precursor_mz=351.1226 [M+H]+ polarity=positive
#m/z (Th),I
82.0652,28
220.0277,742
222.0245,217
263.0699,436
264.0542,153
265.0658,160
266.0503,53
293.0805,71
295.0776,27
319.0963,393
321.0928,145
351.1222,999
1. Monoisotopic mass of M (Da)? 350.1146
2. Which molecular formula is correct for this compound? C16H19ClN4O3
3. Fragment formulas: 319.0963 C15H16ClN4O2+; 293.0805 C13H14ClN4O2+; 264.0542 C12H11ClN3O2+; 263.0699 C12H12ClN4O+; 220.0277 C10H7ClN3O+
4. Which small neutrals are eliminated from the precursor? CH4O (methanol) to 319.0963; C4H9NO (morpholine) to 264.0542
5. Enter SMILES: COCC1CN(C(=O)c2nn(-c3cccc(Cl)c3)nc2C)CCO1
6. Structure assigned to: 4-[2-(3-chlorophenyl)-5-methyl-2H-1,2,3-triazole-4-carbonyl]-2-(methoxymethyl)morpholine
7. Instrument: Bruker timsTOF Pro 2
8. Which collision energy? 20 eV
9. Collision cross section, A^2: 182.9
